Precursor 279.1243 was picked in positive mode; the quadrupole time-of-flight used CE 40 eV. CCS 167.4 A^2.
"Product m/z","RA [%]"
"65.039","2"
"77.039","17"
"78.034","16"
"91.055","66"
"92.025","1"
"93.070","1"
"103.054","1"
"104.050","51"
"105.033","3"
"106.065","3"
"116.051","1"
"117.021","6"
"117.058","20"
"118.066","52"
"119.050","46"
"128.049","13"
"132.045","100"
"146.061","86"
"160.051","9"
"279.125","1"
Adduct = [M+H]+
Formula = C16H14N4O
Smiles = N1(C(=O)c2ccc3c(c2)nnn3C)Cc2ccccc2C1
Name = 5-(2,3-dihydro-1H-isoindole-2-carbonyl)-1-methyl-1H-1,2,3-benzotriazole
